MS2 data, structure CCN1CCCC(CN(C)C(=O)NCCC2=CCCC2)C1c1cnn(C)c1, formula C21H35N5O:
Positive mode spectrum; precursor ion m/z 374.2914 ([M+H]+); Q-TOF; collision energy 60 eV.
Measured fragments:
{95.0604 | 100; 135.0920 | 42; 108.0809 | 23; 94.0651 | 17; 72.0803 | 13; 120.0674 | 12; 119.0598 | 11; 124.1122 | 10; 107.0726 | 7; 106.0656 | 7; 149.1076 | 7; 93.0446 | 6; 79.0536 | 5; 192.1489 | 5; 161.1087 | 5; 133.0764 | 5}
